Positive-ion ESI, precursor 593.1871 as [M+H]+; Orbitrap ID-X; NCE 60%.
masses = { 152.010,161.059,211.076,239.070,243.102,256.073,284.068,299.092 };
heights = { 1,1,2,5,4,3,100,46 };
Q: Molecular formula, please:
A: C28H32O14
Q: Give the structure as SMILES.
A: COc1ccc(-c2coc3c(OC)c(OC4OC(COC5OCC(O)(CO)C5O)C(O)C(O)C4O)ccc3c2=O)cc1
